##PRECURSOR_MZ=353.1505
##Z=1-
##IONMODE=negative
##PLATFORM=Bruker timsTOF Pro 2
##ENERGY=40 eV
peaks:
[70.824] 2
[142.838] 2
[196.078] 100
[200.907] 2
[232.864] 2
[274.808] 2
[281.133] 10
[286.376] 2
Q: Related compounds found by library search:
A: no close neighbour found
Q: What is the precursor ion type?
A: [M-H]-
Q: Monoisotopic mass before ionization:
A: 354.1580
Q: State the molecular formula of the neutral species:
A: C20H22N2O4
Q: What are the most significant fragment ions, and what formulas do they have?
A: 196.078 C13H10NO-
Q: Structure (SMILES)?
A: CC(C)N(CCC(=O)O)C(=O)c1cncc(-c2ccc3c(c2)CCO3)c1
